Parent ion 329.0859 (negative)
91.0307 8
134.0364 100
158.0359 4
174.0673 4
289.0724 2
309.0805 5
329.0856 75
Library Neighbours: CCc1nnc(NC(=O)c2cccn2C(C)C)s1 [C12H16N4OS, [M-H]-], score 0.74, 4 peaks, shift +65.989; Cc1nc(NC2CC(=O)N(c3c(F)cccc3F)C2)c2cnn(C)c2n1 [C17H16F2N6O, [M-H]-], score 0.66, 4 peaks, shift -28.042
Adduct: [M-H]-
Formula: C16H12F2N4O2
Precursor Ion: C16H11F2N4O2-
Smiles: N#Cc1c[nH]c(C(=O)NC2CC(=O)N(c3c(F)cccc3F)C2)c1
Instrument: Bruker timsTOF Pro 2
Collision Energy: 20 eV
Ccs: 180.3
